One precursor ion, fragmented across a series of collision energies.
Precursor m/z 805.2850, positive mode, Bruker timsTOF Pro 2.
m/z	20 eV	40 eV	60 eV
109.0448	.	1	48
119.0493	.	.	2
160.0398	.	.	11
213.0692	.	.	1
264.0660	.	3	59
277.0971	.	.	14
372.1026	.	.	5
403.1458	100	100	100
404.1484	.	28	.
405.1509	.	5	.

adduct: [2M+H]+
formula: C24H19FN2O3
smiles: c1c(CN2C(=O)c3ccccc3C2=O)cccc1C(=O)N(C)Cc1ccccc1F
